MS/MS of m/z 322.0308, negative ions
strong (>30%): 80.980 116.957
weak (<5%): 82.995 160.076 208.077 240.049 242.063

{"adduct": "[M-H]-", "neutral_mass": "323.0383", "formula": "C15H14ClNO3S", "fragments": "116.957 C4H2ClS-, 80.980 C4HS-", "groups": "carboxylic acid; amide; benzene ring; thiophene; aryl chloride", "smiles": "C(C)(C)(C(=O)O)c1ccc(NC(=O)c2ccc(Cl)s2)cc1", "name": "2-[4-(5-chlorothiophene-2-amido)phenyl]-2-methylpropanoic acid", "instrument": "Bruker timsTOF Pro 2", "collision_energy": "40 eV", "ccs": "177.0"}
